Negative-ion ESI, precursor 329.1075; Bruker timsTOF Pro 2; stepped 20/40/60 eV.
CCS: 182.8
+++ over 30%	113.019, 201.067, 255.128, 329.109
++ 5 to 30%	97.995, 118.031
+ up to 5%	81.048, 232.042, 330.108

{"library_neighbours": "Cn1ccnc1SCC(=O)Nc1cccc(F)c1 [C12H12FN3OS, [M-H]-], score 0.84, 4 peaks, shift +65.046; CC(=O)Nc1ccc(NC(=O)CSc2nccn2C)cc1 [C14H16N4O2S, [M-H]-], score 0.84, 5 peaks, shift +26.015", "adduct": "[M-H]-", "formula": "C16H18N4O2S", "rdbe": "10", "groups": "amide; thioether; benzene ring; imidazole", "smiles": "Cn1ccnc1SCC(=O)Nc1cccc(C(=O)NC2CC2)c1", "name": "N-cyclopropyl-3-{2-[(1-methyl-1H-imidazol-2-yl)sulfanyl]acetamido}benzamide"}
